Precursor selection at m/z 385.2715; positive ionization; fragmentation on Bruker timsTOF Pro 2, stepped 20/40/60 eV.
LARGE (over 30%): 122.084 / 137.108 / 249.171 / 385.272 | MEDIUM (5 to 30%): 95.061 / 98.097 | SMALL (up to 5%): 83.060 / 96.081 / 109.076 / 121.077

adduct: [M+H]+
formula: C21H32N6O
smiles: CC(=O)N(Cc1cncnc1)C1CCCN(Cc2c[nH]nc2C(C)(C)C)CC1
name: N-{1-[(3-tert-butyl-1H-pyrazol-4-yl)methyl]azepan-4-yl}-N-[(pyrimidin-5-yl)methyl]acetamide
